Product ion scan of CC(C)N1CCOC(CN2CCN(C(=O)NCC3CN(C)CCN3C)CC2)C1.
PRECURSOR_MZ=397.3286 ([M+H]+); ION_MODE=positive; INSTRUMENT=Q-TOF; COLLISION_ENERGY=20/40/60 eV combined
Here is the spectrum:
abundant (> 30 %): m/z 170.129 [C8H16N3O+],228.208 [C12H26N3O+]
less abundant (5–30 %): m/z 112.100 [C6H12N2+],125.108 [C7H13N2+],397.330 [C20H41N6O2+]
low abundance (≤ 5 %): m/z 84.082 [C5H10N+],99.092 [C5H11N2+],113.072 [C5H9N2O+],127.124 [C7H15N2+],142.123 [C8H16NO+]
